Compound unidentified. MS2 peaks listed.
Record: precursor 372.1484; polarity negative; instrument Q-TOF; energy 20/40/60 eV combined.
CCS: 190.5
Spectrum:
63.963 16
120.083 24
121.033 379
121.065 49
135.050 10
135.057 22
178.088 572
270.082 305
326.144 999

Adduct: [M+HCOO]-
Formula: C16H25NO4S
Smiles: Cc1cccc(C)c1OCC(=O)NCCS(=O)(=O)C(C)(C)C
